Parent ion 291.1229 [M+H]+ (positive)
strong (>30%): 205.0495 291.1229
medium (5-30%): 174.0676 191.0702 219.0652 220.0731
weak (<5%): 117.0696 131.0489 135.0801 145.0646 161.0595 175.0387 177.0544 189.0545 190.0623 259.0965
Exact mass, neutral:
290.1154
What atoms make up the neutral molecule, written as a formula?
C16H18O5
Natural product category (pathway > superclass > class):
Shikimates and Phenylpropanoids; Coumarins; Simple coumarins
Functional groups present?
alcohol, methoxy, benzene ring
Please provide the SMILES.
C=C(C)C(O)Cc1c(OC)cc2oc(=O)ccc2c1OC
Identity:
(-)-Toddanol
In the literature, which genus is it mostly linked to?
Toddalia
Instrument:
Orbitrap ID-X
Which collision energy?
stepped or merged NCE 20/45/60
